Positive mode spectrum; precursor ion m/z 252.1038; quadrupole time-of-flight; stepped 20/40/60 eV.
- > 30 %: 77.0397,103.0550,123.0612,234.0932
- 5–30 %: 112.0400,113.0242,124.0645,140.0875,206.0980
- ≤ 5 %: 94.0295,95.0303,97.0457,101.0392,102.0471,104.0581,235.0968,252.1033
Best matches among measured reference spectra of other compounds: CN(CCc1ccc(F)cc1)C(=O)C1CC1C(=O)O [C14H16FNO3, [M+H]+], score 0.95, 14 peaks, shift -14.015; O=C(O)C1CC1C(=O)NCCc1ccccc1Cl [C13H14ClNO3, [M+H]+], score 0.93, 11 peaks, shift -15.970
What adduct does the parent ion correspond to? [M+H]+
Molecular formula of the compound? C13H14FNO3
Assigned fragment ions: 234.0932 C13H13FNO2+, 206.0980 C12H13FNO+, 140.0875 C8H11FN+, 123.0612 C8H8F+, 113.0242 C5H5O3+, 97.0457 C6H6F+
Give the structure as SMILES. O=C(O)C1CC1C(=O)NCCc1cccc(F)c1
Which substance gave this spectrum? 2-{[2-(3-fluorophenyl)ethyl]carbamoyl}cyclopropane-1-carboxylic acid
